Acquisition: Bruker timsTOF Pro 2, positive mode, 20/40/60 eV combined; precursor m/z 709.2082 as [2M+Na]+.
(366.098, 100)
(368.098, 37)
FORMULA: C18H18ClN3O2
PRECURSOR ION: C36H36Cl2N6NaO4+
